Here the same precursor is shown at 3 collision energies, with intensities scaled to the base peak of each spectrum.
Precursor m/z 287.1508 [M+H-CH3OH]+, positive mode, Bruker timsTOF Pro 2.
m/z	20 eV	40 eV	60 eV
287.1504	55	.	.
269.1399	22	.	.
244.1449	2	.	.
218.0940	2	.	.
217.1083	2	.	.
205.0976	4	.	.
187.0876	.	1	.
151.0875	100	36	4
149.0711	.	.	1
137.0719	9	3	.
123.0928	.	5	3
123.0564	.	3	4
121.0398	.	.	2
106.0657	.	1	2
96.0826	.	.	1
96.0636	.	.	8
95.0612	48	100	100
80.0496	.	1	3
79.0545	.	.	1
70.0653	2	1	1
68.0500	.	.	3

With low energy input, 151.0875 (C8H11N2O+) is the prominent product ion; with high energy input, 95.0612 (C5H7N2+) is.
Annotated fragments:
269.1399 C15H17N4O+, 151.0875 C8H11N2O+, 95.0612 C5H7N2+
From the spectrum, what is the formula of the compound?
C16H22N4O3
Structure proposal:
C1CCC(c2ccc(COC)o2)N1C(=O)NCc1cnn(C)c1
Identify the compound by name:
2-[5-(methoxymethyl)furan-2-yl]-N-[(1-methyl-1H-pyrazol-4-yl)methyl]pyrrolidine-1-carboxamide
